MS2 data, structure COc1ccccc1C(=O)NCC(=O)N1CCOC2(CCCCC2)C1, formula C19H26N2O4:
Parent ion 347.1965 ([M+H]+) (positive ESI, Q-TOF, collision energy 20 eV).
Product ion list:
major: 135.044 [C8H7O2+] / 156.139 [C9H18NO+] / 192.066 [C10H10NO3+]. moderate: 164.071 [C9H10NO2+] / 347.196 [C19H27N2O4+].
